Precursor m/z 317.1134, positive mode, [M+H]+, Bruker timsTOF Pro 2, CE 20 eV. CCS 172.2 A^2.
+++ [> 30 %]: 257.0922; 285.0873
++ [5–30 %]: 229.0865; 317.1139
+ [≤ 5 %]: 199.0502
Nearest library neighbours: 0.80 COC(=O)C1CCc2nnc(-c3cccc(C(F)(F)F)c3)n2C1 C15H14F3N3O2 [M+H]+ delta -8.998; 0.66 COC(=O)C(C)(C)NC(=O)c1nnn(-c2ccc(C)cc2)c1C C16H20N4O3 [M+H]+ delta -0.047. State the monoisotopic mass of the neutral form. 316.1059. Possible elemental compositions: C12H12F4N6 (+0.5 ppm), C16H16N2O5 (+0.6 ppm), C9H14ClFN10 (-4.5 ppm), C15H17N4O2P (-8.8 ppm); 59 CHNOPSFCl formulas within 10 ppm. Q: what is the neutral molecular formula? C16H16N2O5. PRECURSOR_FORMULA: C16H17N2O5+. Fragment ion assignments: 285.0873 C15H13N2O4+, 257.0922 C14H13N2O3+. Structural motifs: ester; methoxy; benzene ring. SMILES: COC(=O)Cn1nc(-c2ccc3c(c2)OCCCO3)ccc1=O.
